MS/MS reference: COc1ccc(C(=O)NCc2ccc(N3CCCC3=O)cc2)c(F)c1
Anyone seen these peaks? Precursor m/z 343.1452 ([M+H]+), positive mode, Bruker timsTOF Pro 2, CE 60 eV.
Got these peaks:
69.034	110
77.039	39
79.055	32
89.039	20
90.047	27
91.055	82
95.029	38
106.066	999
110.017	71
117.069	21
118.066	157
119.073	183
129.070	43
131.086	164
144.082	138
146.097	105
153.035	177
162.092	172
174.091	531
